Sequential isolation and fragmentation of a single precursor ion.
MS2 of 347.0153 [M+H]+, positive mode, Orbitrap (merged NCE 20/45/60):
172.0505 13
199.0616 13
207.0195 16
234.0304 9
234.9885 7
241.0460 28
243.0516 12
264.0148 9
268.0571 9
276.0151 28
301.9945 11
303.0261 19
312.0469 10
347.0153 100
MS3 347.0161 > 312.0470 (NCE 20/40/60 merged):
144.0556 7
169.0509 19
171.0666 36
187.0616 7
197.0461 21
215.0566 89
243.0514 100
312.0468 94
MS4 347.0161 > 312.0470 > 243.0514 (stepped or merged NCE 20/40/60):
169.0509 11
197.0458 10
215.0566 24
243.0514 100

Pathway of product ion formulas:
C12H7ClF3N4O3+ -(Cl)-> C12H7F3N4O3+ -(CF3)-> C11H7N4O3+
1. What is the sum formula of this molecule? C12H6ClF3N4O3
2. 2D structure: c1c(C(=O)O)cnn1-c1nc2cc(OC(F)(F)F)c(Cl)cc2[nH]1
